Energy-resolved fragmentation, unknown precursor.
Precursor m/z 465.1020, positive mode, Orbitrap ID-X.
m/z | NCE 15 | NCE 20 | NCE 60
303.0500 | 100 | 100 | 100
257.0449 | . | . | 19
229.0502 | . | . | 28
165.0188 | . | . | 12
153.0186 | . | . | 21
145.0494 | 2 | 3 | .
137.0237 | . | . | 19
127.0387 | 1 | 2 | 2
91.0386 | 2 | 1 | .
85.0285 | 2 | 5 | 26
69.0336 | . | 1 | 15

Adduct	[M+H]+
Fragments	303.0500 C15H11O7+; 257.0449 C14H9O5+; 165.0188 C8H5O4+; 153.0186 C7H5O4+; 85.0285 C4H5O2+; 69.0336 C4H5O+
Formula	C21H20O12
Class	Flavonoids / Flavonoid glycosides
Np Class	Shikimates and Phenylpropanoids / Flavonoids / Flavonols
Smiles	O=c1c(OC2OC(CO)C(O)C(O)C2O)c(-c2ccc(O)c(O)c2)oc2cc(O)cc(O)c12
